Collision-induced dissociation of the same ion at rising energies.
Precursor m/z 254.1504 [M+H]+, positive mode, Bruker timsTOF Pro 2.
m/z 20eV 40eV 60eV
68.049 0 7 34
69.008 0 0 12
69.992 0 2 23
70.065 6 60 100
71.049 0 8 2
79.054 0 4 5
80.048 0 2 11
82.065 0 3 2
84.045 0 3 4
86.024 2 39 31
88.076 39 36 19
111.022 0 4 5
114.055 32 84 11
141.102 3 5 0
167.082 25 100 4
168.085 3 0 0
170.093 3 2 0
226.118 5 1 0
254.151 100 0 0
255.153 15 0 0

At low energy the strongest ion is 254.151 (C12H20N3O3+), but at high energy 70.065 (C4H8N+) outgrows it.
Peak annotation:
167.082 C8H11N2O2+; 114.055 C5H8NO2+; 88.076 C4H10NO+; 86.024 C3H4NO2+; 70.065 C4H8N+; 69.008 C2HN2O+; 68.049 C4H6N+
What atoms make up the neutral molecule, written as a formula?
C12H19N3O3
Can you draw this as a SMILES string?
CC(C)(C)c1cc(NC(=O)N2CCC(O)C2)no1
